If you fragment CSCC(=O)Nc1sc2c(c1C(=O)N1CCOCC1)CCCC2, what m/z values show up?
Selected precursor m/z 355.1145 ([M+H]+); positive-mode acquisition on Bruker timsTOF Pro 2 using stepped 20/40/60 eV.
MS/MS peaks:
Low, up to 5% at m/z 122.0066 164.0174.
Mid, 5 to 30% at m/z 194.0457 220.0434 270.0422.
High, over 30% at m/z 88.0758 192.0487 268.0465.
